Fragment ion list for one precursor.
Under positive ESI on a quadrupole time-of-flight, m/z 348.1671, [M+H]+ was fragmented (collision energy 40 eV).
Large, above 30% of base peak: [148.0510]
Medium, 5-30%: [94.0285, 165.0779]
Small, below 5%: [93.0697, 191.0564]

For [M+H]+ the neutral molecule weighs 348.1671 - 1.0073 = 347.1598.
Accurate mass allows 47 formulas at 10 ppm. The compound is C16H21N5O4 (+1.4 ppm, 9 rings plus double bonds).
Sub-formulas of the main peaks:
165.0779 C7H9N4O+, loss of C9H13NO3
148.0510 C7H6N3O+, loss of C9H16N2O3
94.0285 C5H4NO+, loss of C11H18N4O3
Substructure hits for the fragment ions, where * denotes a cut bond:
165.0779 *NCc1nc(-c2ccco2)n[nH]1
148.0510 *Cc1nc(-c2ccco2)n[nH]1
Conclusion: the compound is O=C(NCc1nc(-c2ccco2)n[nH]1)NC1CC(O)C12CCOCC2, formula C16H21N5O4.
